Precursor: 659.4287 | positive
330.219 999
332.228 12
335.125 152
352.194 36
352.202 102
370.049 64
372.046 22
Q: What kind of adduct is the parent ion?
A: [2M+H]+
Q: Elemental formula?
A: C19H27N3O2
Q: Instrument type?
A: Bruker timsTOF Pro 2
Q: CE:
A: 40 eV
Q: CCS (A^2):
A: 255.7
